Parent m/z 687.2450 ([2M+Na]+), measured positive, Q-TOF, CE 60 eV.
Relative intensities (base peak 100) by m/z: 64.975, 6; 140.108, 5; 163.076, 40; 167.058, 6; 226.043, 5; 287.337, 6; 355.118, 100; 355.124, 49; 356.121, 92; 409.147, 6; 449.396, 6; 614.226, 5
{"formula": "C19H16N4O2", "smiles": "CCn1ccc2cc(NC(=O)c3cnc4ccccn4c3=O)ccc21"}
